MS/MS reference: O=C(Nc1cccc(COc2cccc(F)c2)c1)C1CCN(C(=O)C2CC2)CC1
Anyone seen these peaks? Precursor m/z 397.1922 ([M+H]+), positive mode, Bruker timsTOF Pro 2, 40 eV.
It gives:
dominant: m/z 112.0761
intermediate: m/z 69.0339	82.0656	84.0812	152.1078	200.1072	217.1337
minor: m/z 94.0654	110.0604
